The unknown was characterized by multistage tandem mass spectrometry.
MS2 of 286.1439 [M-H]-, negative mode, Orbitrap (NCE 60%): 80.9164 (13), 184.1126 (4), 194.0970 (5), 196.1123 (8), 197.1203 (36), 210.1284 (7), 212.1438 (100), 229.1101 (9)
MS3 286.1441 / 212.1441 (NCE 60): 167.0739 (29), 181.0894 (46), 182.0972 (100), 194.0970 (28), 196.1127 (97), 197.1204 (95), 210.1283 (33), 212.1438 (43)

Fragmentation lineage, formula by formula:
C17H20NO3-, minus C2H2O3 gives C15H18N-
{"formula": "C17H21NO3", "class": "Indolyl carboxylic acids and derivatives", "smiles": "CCc1cccc2c3c([nH]c12)C(CC)(CC(=O)O)OCC3", "name": "etodolac"}
